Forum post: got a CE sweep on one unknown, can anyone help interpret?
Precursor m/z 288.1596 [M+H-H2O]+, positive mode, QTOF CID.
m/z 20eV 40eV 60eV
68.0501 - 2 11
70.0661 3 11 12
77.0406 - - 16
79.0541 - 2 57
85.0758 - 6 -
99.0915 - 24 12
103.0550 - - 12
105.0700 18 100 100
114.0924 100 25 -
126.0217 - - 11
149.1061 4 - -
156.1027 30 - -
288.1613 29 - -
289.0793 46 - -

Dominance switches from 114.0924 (C6H12NO+) to 105.0700 (C8H9+) across the collision energy range.
Question: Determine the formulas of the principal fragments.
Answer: 156.1027 C8H14NO2+, 114.0924 C6H12NO+, 105.0700 C8H9+, 103.0550 C8H7+, 79.0541 C6H7+, 77.0406 C6H5+, 70.0661 C4H8N+, 68.0501 C4H6N+
Question: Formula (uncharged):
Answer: C17H23NO4
Question: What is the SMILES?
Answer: Cc1ccccc1CC(=O)N(CCC(=O)O)C1CCOCC1
Question: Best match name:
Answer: 3-[2-(2-methylphenyl)-N-(oxan-4-yl)acetamido]propanoic acid
